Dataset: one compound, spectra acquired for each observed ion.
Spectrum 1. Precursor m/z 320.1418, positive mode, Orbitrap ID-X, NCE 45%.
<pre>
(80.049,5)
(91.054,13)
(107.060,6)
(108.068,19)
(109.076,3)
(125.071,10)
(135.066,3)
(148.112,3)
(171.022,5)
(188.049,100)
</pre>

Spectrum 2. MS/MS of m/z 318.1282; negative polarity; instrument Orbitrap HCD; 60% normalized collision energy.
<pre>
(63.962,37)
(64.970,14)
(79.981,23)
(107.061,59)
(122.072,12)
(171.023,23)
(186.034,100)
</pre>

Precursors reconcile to 319.1345 from 320.1418 as [M+H]+; 319.1355 from 318.1282 as [M-H]-.
{"formula": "C16H21N3O2S", "fragments": "from the [M-H]- precursor, 186.034 C6H8N3O2S-, 171.023 C6H7N2O2S-, 107.061 C6H7N2-, 79.981 H2NO2S-, 63.962 O2S-", "smiles": "Cc1cc(S(=O)(=O)NC(C)CCc2ccccc2)cnc1N"}
